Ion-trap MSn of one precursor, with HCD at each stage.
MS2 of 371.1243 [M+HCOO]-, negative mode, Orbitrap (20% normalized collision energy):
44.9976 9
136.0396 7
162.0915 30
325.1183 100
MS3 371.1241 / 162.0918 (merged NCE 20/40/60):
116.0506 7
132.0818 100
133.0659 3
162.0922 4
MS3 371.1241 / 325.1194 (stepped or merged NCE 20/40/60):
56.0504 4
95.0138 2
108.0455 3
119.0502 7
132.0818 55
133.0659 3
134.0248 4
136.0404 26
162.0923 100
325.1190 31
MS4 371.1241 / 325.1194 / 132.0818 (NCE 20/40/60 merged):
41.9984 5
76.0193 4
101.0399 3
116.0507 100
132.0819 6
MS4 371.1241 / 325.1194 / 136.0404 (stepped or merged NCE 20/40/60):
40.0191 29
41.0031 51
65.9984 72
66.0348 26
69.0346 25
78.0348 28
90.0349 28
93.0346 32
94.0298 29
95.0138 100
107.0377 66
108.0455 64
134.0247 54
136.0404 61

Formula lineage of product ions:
C19H19N2O6-, minus C9H7NO5 gives C10H12NO-
C19H19N2O6-, minus CH2O2 gives C18H17N2O4-, minus C9H7NO4 gives C9H10N-
C19H19N2O6-, minus CH2O2 gives C18H17N2O4-, minus C11H11NO2 gives C7H6NO2-
1. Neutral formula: C18H18N2O4
2. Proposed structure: O=C(Nc1ccc2c(c1)OCO2)N1CCOC(c2ccccc2)C1
